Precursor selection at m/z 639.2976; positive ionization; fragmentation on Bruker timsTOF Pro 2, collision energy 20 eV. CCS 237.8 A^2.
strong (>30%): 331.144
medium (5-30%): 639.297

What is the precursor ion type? [2M+Na]+. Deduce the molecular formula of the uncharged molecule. C16H21FN2O3.
